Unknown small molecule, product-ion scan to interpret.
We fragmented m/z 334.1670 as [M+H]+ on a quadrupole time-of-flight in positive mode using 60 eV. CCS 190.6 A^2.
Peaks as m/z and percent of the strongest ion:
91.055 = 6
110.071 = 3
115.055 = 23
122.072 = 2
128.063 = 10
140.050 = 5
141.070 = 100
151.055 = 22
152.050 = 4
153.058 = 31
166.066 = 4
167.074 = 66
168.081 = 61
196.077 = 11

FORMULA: C19H19N5O
GROUPS: amide, benzene ring, pyridine
SMILES: Cc1nc(-c2ccccc2)ccc1C(=O)NCc1nnc2n1CCC2
